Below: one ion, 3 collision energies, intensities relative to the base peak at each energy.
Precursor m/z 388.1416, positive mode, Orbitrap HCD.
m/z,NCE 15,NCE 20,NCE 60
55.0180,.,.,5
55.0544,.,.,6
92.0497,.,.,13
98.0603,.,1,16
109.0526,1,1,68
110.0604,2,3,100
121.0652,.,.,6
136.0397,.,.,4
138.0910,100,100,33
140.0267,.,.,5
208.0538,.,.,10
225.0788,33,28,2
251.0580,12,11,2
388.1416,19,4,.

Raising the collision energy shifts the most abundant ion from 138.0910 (C8H12NO+) to 110.0604 (C6H8NO+).
Adduct: [M+H]+
Fragments: 251.0580 C12H12ClN2O2+; 225.0788 C11H14ClN2O+; 208.0538 C11H11ClNO+; 138.0910 C8H12NO+; 110.0604 C6H8NO+; 98.0603 C5H8NO+; 92.0497 C6H6N+
Formula: C20H22ClN3O3
Smiles: CCOc1ccccc1NC(=O)NCC1CC(=O)N(c2ccc(Cl)cc2)C1
